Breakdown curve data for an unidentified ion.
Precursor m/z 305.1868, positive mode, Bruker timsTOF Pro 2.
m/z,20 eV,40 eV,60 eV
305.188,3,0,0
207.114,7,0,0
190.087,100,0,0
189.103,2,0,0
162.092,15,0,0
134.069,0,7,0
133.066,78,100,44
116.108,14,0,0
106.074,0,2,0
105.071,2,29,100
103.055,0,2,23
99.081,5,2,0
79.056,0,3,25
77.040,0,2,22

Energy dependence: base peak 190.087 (C11H12NO2+) at low CE -> 105.071 (C8H9+) at high CE.
{"adduct": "[M+H]+", "fragments": "190.087 C11H12NO2+, 162.092 C10H12NO+, 133.066 C9H9O+, 116.108 C6H14NO+, 105.071 C8H9+, 103.055 C8H7+, 79.056 C6H7+, 77.040 C6H5+", "formula": "C17H24N2O3", "name": "2-[(3,5-dimethylphenyl)formamido]-N-(4-methyloxan-4-yl)acetamide", "smiles": "Cc1cc(C)cc(C(=O)NCC(=O)NC2(C)CCOCC2)c1"}
